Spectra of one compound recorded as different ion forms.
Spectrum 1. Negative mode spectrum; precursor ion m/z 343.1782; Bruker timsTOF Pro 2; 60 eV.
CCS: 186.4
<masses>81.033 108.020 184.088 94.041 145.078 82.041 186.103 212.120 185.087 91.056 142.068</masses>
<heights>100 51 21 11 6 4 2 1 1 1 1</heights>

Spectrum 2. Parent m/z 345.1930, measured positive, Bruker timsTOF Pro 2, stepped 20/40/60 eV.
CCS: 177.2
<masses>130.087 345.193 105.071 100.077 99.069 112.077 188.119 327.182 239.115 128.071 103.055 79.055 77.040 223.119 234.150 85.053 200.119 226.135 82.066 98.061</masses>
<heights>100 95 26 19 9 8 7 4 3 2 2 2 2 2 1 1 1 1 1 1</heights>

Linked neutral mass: 344.1855 from 343.1782 as [M-H]-; 344.1857 from 345.1930 as [M+H]+
FORMULA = C18H24N4O3
FRAGMENTS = from the [M-H]- precursor, 184.088 C11H10N3-, 108.020 C4H2N3O-, 94.041 C4H4N3-, 82.041 C3H4N3-, 81.033 C5H5O-
SMILES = Cc1cccc(Cn2[nH]ccc2=NC(=O)CN2CCOCC(O)C2)c1
